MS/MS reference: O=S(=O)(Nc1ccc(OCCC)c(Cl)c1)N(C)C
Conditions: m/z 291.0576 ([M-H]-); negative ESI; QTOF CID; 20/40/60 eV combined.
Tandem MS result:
m/z|I
63.963|4
64.970|5
108.013|16
139.991|7
203.953|9
248.003|100
291.059|24
